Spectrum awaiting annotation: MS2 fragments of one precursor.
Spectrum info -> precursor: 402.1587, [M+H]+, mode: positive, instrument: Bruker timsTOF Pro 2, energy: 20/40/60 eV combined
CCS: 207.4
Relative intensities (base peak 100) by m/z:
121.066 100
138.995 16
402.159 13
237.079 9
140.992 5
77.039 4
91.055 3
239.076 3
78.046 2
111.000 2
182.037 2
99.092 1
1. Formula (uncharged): C21H24ClN3O3
2. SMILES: N1(CC(=O)NCc2ccc(OC)cc2)CCN(C(=O)c2ccccc2Cl)CC1
